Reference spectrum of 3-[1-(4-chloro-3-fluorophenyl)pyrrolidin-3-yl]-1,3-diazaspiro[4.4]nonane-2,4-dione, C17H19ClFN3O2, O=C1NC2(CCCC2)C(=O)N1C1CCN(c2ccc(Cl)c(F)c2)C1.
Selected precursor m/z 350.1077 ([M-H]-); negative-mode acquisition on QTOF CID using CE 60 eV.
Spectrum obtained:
81.0347 = 18% C5H5O-
92.0499 = 34% C6H6N-
108.0468 = 9%
109.0659 = 51% C7H9O-
110.0616 = 64% C6H8NO-
122.0402 = 20% C7H5FN-
144.0025 = 100% C6H4ClFN-
150.0906 = 35% C9H12NO-
150.0940 = 64%
153.0670 = 12% C7H9N2O2-
153.9866 = 8% C7H2ClFN-
159.0215 = 5%
168.0033 = 27% C8H4ClFN-
170.0170 = 15% C8H6ClFN-
171.0155 = 7%
